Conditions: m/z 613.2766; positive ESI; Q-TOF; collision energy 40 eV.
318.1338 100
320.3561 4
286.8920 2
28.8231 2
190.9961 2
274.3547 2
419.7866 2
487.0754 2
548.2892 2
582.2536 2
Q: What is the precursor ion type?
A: [2M+Na]+
Q: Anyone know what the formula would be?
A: C16H17N5O
Q: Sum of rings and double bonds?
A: 11
